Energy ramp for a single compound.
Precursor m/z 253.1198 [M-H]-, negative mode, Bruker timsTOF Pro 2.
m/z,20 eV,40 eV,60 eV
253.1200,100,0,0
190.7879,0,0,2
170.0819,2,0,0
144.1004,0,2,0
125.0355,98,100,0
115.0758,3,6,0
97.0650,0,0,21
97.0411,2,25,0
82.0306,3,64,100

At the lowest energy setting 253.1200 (C12H17N2O4-) is the base peak; at the highest, 82.0306 (C4H4NO-) is.
fragments: 125.0355 C5H5N2O2-; 97.0650 C6H9O-; 97.0411 C4H5N2O-; 82.0306 C4H4NO-
formula: C12H18N2O4
smiles: Cc1ocnc1C(=O)NCC(CC(C)C)C(=O)O
